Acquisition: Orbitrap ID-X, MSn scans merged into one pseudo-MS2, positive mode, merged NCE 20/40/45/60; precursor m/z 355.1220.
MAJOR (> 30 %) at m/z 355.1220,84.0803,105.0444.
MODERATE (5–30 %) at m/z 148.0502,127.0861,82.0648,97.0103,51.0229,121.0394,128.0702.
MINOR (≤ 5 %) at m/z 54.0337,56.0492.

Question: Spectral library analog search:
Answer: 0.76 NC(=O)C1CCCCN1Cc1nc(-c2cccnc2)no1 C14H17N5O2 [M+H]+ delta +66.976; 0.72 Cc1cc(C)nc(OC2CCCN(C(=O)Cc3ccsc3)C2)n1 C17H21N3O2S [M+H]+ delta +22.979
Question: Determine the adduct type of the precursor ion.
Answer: [M+H]+
Question: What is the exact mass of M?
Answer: 354.1150
Question: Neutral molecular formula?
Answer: C18H18N4O2S
Question: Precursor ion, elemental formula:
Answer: C18H19N4O2S+
Question: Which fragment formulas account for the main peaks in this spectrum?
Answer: 148.0502 C7H6N3O+; 105.0444 C6H5N2+; 84.0803 C5H10N+
Question: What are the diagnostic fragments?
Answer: 84.0803 = tetrahydropyridinium (piperidine type)
Question: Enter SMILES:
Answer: O=C(Cc1ccsc1)N1CCCCC1c1nc(-c2ccncc2)no1
Question: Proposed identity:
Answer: 1-{2-[3-(PYRIDIN-4-YL)-1,2,4-OXADIAZOL-5-YL]PIPERIDIN-1-YL}-2-(THIOPHEN-3-YL)ETHAN-1-ONE
